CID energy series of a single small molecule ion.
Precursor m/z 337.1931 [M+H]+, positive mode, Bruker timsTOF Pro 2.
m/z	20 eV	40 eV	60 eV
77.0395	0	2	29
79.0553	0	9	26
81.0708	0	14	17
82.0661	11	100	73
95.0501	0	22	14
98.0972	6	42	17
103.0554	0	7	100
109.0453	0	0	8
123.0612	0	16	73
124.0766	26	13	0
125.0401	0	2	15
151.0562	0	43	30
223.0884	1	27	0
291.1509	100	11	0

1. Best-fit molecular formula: C18H25FN2O3
2. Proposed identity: 4-ethoxy-N-(6-fluoro-3,4-dihydro-2H-1-benzopyran-3-yl)-4-methylpiperidine-1-carboxamide
3. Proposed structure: CCOC1(C)CCN(C(=O)NC2COc3ccc(F)cc3C2)CC1
